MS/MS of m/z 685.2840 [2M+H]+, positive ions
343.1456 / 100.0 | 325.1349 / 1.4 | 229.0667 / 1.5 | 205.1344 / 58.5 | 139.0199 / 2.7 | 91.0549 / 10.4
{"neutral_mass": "342.1380", "formula": "C19H19FN2O3", "precursor_ion": "C38H39F2N4O6+", "fragments": "343.1456 C19H20FN2O3+", "rdbe": "11", "smiles": "c1(CN2CC(CNC(=O)c3ccc(F)cc3O)CC2=O)ccccc1", "instrument": "Bruker timsTOF Pro 2", "collision_energy": "40 eV", "ccs": "246.5"}
